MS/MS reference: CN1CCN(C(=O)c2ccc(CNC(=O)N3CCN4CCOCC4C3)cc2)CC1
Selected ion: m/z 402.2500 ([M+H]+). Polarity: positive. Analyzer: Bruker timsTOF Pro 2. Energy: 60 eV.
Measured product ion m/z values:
High (> 30 %): 143.118 | Mid (5–30 %): 99.093, 100.076, 141.103, 160.039 | Low (≤ 5 %): 70.066, 82.066, 86.061, 91.054, 98.085, 114.092, 132.045
Ion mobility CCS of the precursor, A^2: 192.7
